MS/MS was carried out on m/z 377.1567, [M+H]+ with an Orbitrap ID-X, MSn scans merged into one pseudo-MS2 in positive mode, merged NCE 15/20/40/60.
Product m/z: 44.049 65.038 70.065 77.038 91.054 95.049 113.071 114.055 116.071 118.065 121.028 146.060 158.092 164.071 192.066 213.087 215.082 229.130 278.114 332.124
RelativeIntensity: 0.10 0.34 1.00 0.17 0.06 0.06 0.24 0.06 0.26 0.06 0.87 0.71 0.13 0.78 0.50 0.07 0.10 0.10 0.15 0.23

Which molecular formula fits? C16H20N6O5
Best-matching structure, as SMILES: CC(C(=O)NC(CCCNC(N)=O)C(=O)O)n1nnc2ccccc2c1=O
